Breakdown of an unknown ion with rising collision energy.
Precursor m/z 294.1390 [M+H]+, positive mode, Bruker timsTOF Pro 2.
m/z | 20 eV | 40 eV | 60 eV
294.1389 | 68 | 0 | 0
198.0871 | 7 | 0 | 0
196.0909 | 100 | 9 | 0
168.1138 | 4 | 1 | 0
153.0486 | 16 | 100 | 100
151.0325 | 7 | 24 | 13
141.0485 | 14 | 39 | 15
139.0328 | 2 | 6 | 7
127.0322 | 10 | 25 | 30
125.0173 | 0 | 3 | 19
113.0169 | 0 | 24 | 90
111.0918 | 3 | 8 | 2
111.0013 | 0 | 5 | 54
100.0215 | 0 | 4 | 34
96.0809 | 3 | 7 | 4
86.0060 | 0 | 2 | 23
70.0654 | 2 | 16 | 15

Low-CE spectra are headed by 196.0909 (C9H14N3S+); high-CE spectra are headed by 153.0486 (C7H9N2S+).
formula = C13H19N5OS
smiles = CCc1nc(CN2CCCN(c3nccs3)CC2)no1
